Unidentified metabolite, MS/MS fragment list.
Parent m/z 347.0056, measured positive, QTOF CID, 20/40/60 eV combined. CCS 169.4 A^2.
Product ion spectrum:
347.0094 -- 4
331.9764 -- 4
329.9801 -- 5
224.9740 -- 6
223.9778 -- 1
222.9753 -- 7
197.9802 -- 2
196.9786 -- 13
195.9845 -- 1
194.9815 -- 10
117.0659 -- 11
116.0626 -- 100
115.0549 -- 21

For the [M+H]+ case the neutral comes to 347.0056 - 1.0073 = 345.9983 Da.
Allowing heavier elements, C12H15BrN2O3S fits at -1.0 ppm (RDBE 6).
Fragment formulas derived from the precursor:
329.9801 C12H13BrNO3S+, loss of ammonia (H3N)
222.9753 C10H8BrO+, loss of C2H8N2O2S
194.9815 C9H8Br+, loss of C3H8N2O3S
116.0626 C9H8+, loss of C3H8BrN2O3S
115.0549 C9H7+, loss of C3H9BrN2O3S
Cleavage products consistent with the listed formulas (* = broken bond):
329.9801 *S(=O)(=O)CCNC(=O)C1(c2ccc(Br)cc2)CC1
222.9753 *C(=O)C1(c2ccc(Br)cc2)CC1
194.9815 *C1(c2ccc(Br)cc2)CC1
116.0626 *c1ccc(C2(*)CC2)cc1
Taken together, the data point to c1(C2(C(=O)NCCS(N)(=O)=O)CC2)ccc(Br)cc1 (C12H15BrN2O3S).
